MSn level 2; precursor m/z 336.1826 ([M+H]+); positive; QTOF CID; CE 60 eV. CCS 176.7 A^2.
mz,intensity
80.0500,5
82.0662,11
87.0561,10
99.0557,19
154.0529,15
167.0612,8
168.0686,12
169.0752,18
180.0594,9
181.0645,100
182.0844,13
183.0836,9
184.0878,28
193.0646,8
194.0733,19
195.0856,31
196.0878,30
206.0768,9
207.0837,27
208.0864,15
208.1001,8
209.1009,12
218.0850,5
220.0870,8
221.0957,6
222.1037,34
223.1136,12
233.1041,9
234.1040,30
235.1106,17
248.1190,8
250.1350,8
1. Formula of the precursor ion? C19H22N5O+
2. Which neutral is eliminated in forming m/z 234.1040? C4H10N2O
3. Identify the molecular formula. C19H21N5O
4. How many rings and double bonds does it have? 12
5. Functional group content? nitrile, urea, benzene ring, pyridine, piperidine
6. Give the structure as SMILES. c1(C)cccc2c(N3CCCC(N4CCNC4=O)C3)c(C#N)cnc12
7. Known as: 8-methyl-4-[3-(2-oxoimidazolidin-1-yl)piperidin-1-yl]quinoline-3-carbonitrile
